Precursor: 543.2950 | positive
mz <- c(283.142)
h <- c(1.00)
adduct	[2M+Na]+
formula	C15H20N2O2
fragments	283.142 C15H20N2NaO2+
instrument	Bruker timsTOF Pro 2
collision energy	20/40/60 eV combined
ccs	242.8
